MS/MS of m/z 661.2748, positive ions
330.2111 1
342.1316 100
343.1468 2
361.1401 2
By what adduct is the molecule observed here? [2M+Na]+. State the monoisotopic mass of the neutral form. 319.1420. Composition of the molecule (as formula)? C17H21NO5. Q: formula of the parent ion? C34H42N2NaO10+. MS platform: Bruker timsTOF Pro 2. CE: 40 eV. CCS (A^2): 262.0.
